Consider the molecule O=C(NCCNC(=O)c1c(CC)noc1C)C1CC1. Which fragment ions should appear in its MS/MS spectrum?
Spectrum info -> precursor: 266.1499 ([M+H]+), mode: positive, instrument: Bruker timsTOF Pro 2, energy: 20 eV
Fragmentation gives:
68.013 5 C3H2NO+
69.034 12 C4H5O+
96.045 28 C5H6NO+
111.092 56 C6H11N2+
112.076 31 C6H10NO+
138.056 100 C7H8NO2+
153.067 7 C7H9N2O2+
180.114 17 C9H14N3O+
181.098 66 C9H13N2O2+
198.125 38 C9H16N3O2+
266.151 27 C13H20N3O3+
